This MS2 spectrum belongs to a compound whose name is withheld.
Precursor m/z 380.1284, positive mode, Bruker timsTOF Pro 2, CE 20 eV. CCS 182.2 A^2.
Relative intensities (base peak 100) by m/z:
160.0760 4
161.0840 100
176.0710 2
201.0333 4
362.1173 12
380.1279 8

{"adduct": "[M+H]+", "neutral_mass": "379.1202", "precursor_ion": "C17H22N3O5S+", "fragments": "362.1173 C17H20N3O4S+, 161.0840 C10H11NO+, 160.0760 C10H10NO+", "neutral_losses": "H2O (water) to 362.1173", "formula": "C17H21N3O5S", "rdbe": "9", "smiles": "CN(c1cccc(CCC(=O)O)c1)S(=O)(=O)c1cnn(C2CCOC2)c1"}
